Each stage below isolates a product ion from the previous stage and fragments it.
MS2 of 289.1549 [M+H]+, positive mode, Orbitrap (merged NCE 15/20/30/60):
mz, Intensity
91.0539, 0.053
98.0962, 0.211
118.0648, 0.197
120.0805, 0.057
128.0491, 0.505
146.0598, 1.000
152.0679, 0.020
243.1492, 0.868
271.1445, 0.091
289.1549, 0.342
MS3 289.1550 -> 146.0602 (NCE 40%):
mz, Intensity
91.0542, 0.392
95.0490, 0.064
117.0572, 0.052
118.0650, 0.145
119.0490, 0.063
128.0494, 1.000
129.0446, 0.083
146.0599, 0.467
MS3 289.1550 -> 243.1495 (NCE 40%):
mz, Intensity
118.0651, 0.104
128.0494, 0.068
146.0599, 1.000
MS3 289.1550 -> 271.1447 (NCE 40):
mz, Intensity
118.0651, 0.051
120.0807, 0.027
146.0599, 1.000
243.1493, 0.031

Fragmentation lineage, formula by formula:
C16H21N2O3+ -(C7H13NO2)-> C9H8NO+
C16H21N2O3+ -(CH2O2)-> C15H19N2O+
C16H21N2O3+ -(H2O)-> C16H19N2O2+
1. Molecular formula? C16H20N2O3
2. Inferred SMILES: O=C(NC1(C(=O)O)CCCCC1)N1CCc2ccccc21
